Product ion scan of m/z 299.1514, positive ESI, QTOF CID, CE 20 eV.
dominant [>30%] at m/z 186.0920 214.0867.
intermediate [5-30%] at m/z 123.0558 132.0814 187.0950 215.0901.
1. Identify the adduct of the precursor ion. [M+H]+
2. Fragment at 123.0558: C6H7N2O+
3. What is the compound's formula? C16H18N4O2
4. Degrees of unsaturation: 10
5. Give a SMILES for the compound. NC(=O)C1c2ccccc2CCN1C(=O)CCn1cccn1
6. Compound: 2-[3-(1H-pyrazol-1-yl)propanoyl]-1,2,3,4-tetrahydroisoquinoline-1-carboxamide
